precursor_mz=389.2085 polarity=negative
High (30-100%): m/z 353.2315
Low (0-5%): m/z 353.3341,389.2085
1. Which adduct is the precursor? [M+Cl]-
2. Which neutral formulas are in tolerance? C18H33F3O3 (+2.6 ppm), C24H34S (+2.8 ppm), C16H30N6O3 (+3.3 ppm), C20H34O5 (-4.3 ppm); 12 CHNOPSFCl formulas within 5 ppm
3. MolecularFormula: C20H34O5
4. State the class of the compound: Eicosanoids
5. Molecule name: (Z)-7-[(1R,3R,5S)-3,5-dihydroxy-2-[(E,3S)-3-hydroxyoct-1-enyl]cyclopentyl]hept-5-enoic acid
6. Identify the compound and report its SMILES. CCCCCC(O)C=CC1C(O)CC(O)C1CC=CCCCC(=O)O
7. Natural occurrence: Larix sibirica, Homo sapiens, among others
8. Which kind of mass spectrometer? Orbitrap ID-X
9. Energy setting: 15% (normalized)
